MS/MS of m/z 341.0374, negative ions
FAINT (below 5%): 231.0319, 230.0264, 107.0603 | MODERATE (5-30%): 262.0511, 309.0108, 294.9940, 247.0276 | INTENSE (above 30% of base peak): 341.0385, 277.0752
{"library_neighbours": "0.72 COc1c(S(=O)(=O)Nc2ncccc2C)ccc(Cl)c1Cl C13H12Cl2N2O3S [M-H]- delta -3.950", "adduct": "[M-H]-", "neutral_mass": "342.0441", "formula": "C14H15ClN2O4S", "fragments": "309.0108 C13H10ClN2O3S-; 294.9940 C12H8ClN2O3S-", "smiles": "COc1cc(S(=O)(=O)Nc2cc(C)ccn2)c(OC)cc1Cl", "name": "4-chloro-2,5-dimethoxy-N-(4-methylpyridin-2-yl)benzene-1-sulfonamide", "instrument": "Bruker timsTOF Pro 2", "collision_energy": "20 eV", "ccs": "175.0"}
